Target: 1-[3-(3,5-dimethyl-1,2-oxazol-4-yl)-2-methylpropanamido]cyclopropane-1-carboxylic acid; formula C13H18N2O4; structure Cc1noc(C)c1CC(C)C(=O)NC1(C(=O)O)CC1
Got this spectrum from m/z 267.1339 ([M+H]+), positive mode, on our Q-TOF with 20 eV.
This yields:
ms2 = [(138.0919,999,"C8H12NO+"),(110.0610,377,"C6H8NO+"),(267.1347,315,"C13H19N2O4+"),(249.1243,296,"C13H17N2O3+"),(166.0867,199,"C9H12NO2+"),(184.0975,180),(221.1289,164,"C12H17N2O2+"),(96.0809,47,"C6H10N+")]
